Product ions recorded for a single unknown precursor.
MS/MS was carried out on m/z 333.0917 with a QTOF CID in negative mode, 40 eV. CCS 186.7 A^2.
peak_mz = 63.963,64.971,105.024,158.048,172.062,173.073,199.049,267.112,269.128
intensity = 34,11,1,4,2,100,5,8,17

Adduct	[M-H]-
Neutral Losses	O2S (sulfur dioxide) to 269.128
Formula	C16H18N2O4S
Smiles	O=C(CC1CCS(=O)(=O)C1)Nc1ccc2nc(C3CC3)oc2c1
